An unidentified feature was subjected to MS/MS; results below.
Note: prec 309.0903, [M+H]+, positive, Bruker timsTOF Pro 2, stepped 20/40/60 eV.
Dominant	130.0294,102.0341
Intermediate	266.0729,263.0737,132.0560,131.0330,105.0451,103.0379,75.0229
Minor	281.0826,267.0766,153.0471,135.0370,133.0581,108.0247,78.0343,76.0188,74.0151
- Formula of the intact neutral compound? C15H9FN6O
- Translate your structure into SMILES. N#Cc1ccc(C(=O)Nc2cc(-n3cnnn3)ccc2F)cc1
